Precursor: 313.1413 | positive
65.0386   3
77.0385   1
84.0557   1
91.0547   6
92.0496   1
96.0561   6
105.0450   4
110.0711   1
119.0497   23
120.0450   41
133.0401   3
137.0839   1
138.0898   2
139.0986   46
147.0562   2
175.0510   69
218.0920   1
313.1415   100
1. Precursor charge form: [M+H]+
2. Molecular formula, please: C15H16N6O2
3. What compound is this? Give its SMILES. Cc1ccc(-c2cc(C(=O)N3CCn4c(C)nnc4C3)[nH]n2)o1
4. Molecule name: 5-{3-methyl-5H,6H,7H,8H-[1,2,4]triazolo[4,3-a]pyrazine-7-carbonyl}-3-(5-methylfuran-2-yl)-1H-pyrazole
5. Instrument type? Bruker timsTOF Pro 2
6. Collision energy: 20/40/60 eV combined
7. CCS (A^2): 180.7
